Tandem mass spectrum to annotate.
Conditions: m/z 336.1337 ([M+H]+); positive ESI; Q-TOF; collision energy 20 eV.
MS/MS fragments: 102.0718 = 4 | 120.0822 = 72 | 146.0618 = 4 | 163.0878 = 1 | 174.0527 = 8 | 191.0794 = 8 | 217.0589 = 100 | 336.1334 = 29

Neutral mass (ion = [M+H]+): 336.1337 - 1.0073 = 335.1264 Da.
Mass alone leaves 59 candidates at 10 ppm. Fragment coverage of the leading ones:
C14H17F4N3O2 +2.2 ppm, 100%
C12H14FN9O2 +2.9 ppm, 100%
C16H18FN3O4 -5.1 ppm, 100%
C17H16F3N3O +5.6 ppm, 100%
C14H17F4N3O2 or C12H14FN9O2? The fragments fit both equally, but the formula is C14H17F4N3O2 (+2.2 ppm, RDBE 6).
Which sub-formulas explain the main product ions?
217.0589 C9H8F3N2O+, loss of C5H10FNO
191.0794 C8H10F3N2+, loss of C6H8FNO2
174.0527 C8H7F3N+, loss of C6H11FN2O2
146.0618 C6H9FNO2+, loss of C8H9F3N2
120.0822 C5H11FNO+, loss of C9H7F3N2O
102.0718 C5H9FN+, loss of C9H9F3N2O2
Fragment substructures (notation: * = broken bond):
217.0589 *C(=O)NCCc1cccc(C(F)(F)F)n1
191.0794 *NCCc1cccc(C(F)(F)F)n1
174.0527 *CCc1cccc(C(F)(F)F)n1
146.0618 *C(=O)N1CC(F)CC1CO
This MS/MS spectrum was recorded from O=C(NCCc1cccc(C(F)(F)F)n1)N1CC(F)CC1CO, which has the formula C14H17F4N3O2.
